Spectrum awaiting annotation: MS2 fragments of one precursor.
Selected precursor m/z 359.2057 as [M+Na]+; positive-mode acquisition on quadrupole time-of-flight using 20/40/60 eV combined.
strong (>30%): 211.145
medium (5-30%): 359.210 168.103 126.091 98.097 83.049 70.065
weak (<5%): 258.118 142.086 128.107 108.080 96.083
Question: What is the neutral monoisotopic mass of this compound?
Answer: 336.2161
Question: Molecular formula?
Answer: C17H28N4O3
Question: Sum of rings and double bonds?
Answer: 6
Question: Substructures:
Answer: amide; alcohol; tertiary amine; piperidine
Question: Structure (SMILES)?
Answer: CCCCc1nc(CN2CCC(C(O)C(=O)NC3CC3)CC2)no1
